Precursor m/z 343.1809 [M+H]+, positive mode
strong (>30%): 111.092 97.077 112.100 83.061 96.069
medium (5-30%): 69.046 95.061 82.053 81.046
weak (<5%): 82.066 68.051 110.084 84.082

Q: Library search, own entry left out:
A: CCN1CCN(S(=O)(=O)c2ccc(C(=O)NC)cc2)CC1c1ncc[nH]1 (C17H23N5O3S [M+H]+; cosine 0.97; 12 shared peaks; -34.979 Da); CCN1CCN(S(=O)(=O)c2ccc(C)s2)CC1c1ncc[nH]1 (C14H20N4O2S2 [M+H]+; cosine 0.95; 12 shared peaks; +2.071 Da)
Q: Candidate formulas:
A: C15H32ClO4P (+2.8 ppm), C15H26N4O3S (+3.1 ppm), C17H24F2N2O3 (-5.5 ppm); 43 CHNOPSFCl formulas within 10 ppm
Q: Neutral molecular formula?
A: C15H26N4O3S
Q: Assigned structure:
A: CCN1CCN(S(=O)(=O)CC2CCCCO2)CC1c1ncc[nH]1
Q: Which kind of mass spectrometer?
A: Bruker timsTOF Pro 2
Q: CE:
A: 60 eV
Q: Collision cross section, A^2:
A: 176.2
